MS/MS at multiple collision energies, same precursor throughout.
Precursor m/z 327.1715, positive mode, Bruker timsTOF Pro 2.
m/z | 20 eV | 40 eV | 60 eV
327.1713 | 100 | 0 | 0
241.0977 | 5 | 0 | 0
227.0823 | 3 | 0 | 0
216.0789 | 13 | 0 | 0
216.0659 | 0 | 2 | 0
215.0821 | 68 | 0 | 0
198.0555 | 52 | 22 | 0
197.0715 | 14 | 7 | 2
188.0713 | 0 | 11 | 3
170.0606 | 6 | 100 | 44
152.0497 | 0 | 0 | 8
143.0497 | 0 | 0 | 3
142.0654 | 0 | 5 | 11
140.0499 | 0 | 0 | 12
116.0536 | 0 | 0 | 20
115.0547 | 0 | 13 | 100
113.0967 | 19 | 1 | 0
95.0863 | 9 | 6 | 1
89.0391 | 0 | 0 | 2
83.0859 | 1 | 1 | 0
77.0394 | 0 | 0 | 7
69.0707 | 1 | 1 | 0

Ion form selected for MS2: [M+H]+. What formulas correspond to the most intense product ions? 215.0821 C12H11N2O2+, 198.0555 C12H8NO2+, 197.0715 C12H9N2O+, 188.0713 C11H10NO2+, 170.0606 C11H8NO+, 142.0654 C10H8N+, 140.0499 C10H6N+, 113.0967 C7H13O+. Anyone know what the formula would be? C19H22N2O3. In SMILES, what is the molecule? C1CC(C(C)NC(=O)c2ccc(Oc3ccccc3)cn2)CCO1.
